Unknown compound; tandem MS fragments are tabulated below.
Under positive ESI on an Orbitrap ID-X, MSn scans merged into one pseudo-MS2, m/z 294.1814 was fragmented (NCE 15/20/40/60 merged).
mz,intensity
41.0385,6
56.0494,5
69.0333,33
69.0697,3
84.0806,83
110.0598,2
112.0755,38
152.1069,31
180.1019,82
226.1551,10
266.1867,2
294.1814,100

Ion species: [M+H]+
Which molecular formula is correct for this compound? C15H23N3O3
SMILES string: CC1C(=O)NCCN1C(=O)C1CCCN(C(=O)C2CC2)C1
